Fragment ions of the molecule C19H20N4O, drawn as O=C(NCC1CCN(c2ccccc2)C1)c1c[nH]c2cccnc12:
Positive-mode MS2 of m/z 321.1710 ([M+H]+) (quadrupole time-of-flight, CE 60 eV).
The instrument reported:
77.0392 3 C6H5+
90.0345 9 C6H4N+
104.0500 5 C7H6N+
106.0653 6 C7H8N+
117.0456 39 C7H5N2+
131.0611 3
132.0814 3 C9H10N+
145.0405 100 C8H5N2O+
158.0964 4 C11H12N+
160.1127 4 C11H14N+
CCS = 176.7
